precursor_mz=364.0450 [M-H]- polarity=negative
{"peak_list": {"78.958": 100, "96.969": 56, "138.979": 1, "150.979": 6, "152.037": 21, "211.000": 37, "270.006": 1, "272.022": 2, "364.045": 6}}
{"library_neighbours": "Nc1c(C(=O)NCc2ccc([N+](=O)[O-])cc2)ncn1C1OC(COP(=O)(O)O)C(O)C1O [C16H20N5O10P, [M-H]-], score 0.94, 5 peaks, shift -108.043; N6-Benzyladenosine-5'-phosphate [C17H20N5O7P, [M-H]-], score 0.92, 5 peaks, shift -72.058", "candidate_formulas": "C14H20ClNO4S2 (+0.1 ppm), C15H19Cl2FNO2P (+2.3 ppm), C10H21FNO6PS2 (-2.5 ppm), C10H13FN5O7P (-3.8 ppm), C14H8N9O2P (-4.3 ppm); 67 CHNOPSFCl formulas within 5 ppm", "formula": "C10H13FN5O7P", "fragments": "96.969 H2O4P-, 78.958 O3P-", "rdbe": "7", "class": "Purine ribonucleotides", "groups": "alcohol, phosphate, imidazole, pyrimidine, aryl fluoride", "name": "fludarabine phosphate", "smiles": "Nc1nc(F)nc2c1ncn2C1OC(COP(=O)(O)O)C(O)C1O", "instrument": "Orbitrap ID-X", "collision_energy": "30% (normalized)"}
